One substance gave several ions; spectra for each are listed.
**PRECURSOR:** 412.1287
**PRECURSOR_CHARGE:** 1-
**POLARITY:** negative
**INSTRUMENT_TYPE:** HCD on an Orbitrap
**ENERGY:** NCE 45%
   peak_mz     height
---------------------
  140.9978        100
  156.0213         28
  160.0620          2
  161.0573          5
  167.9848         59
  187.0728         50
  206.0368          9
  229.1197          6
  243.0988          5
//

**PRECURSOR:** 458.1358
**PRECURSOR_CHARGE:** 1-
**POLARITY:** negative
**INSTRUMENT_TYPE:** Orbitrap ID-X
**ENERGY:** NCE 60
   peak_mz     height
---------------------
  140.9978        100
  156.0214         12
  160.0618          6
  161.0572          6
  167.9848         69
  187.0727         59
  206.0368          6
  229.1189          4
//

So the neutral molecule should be 413.1360 from 412.1287 as [M-H]-; 413.1376 from 458.1358 as [M+HCOO]-.
FORMULA	C19H20ClN7O2
FRAGMENTS	from the [M+HCOO]- precursor, 156.0214 C7H7ClNO-
SMILES	COc1ccc(Cl)cc1NC(=O)C1CCCN(c2cc(-n3cncn3)ncn2)C1
